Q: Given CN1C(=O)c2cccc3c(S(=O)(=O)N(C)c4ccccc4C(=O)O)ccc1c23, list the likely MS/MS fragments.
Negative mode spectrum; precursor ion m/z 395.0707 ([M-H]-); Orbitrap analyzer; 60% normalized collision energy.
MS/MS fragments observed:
LARGE: m/z 106.0662 [C7H8N-],269.0725
MEDIUM: m/z 271.0882,200.0717,63.9622 [O2S-],284.0961,64.9700 [HO2S-],182.0613 [C12H8NO-],270.0805,285.1044
SMALL: m/z 230.0977,256.0649,241.0777,282.0804,287.1200,257.0829,257.1100
